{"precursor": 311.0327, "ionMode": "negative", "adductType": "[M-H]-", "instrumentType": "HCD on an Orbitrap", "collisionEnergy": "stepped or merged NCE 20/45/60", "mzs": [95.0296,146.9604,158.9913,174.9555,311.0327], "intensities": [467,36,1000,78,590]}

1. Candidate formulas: C8H6ClFN10O (+0.4 ppm), C13H13FN2O2S2 (-0.9 ppm), C10H17ClF4S2 (+1.1 ppm), C13H8ClF3N4 (+3.3 ppm); 46 CHNOPSFCl formulas within 5 ppm
2. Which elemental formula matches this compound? C13H13FN2O2S2
3. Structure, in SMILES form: O=S(=O)(Nc1nc2c(s1)CCCC2)c1ccc(F)cc1
